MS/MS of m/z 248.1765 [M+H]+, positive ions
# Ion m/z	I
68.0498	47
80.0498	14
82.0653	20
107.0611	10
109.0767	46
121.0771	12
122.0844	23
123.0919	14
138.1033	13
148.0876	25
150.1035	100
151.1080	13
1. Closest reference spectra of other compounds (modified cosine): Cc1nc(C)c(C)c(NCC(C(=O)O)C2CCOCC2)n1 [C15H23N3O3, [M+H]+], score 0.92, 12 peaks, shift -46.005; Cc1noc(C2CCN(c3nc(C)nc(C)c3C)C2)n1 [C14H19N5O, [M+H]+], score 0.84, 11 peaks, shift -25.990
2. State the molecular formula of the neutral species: C14H21N3O
3. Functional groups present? pyrrolidine; pyrimidine
4. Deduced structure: Cc1nc(C)c(C)c(N2CCC3(CCOC3)C2)n1
5. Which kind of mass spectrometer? Bruker timsTOF Pro 2
6. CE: 60 eV
7. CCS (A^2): 160.5
